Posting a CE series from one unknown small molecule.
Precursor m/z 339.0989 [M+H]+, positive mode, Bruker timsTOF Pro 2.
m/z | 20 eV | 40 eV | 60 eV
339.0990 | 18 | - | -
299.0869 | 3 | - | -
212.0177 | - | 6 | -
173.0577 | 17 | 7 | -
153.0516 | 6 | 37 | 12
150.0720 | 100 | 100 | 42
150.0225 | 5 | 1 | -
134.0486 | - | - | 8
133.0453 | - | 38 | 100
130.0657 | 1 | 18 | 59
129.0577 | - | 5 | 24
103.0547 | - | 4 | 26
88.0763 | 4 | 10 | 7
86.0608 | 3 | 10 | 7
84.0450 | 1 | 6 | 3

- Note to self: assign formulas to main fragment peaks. 173.0577 C9H8F3+, 153.0516 C9H7F2+, 133.0453 C9H6F+, 103.0547 C8H7+
- Give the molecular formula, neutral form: C13H17F3N2O3S
- Structure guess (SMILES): O=S(=O)(NCCc1ccccc1C(F)(F)F)N1CCOCC1
